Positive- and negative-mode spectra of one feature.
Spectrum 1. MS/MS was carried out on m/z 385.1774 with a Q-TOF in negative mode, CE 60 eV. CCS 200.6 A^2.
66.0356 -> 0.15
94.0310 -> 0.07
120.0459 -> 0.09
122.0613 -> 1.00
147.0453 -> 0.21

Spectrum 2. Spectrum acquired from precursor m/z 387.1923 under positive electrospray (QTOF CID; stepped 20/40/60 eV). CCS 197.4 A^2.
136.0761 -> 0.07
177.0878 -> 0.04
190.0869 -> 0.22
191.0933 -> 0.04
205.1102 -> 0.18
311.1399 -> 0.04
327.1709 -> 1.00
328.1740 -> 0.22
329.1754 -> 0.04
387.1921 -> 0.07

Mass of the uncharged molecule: 386.1847 from 385.1774 as [M-H]-; 386.1850 from 387.1923 as [M+H]+.
Q: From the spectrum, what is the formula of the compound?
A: C21H26N2O5
Q: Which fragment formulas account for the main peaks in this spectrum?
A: from the [M+H]+ precursor, 327.1709 C19H23N2O3+, 311.1399 C18H19N2O3+, 205.1102 C12H15NO2+, 190.0869 C11H12NO2+, 136.0761 C8H10NO+
Q: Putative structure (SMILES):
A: o1nc(CN2CCc3cc(OC)c(OC)cc3C2CC(=O)O)c2c1CCCC2
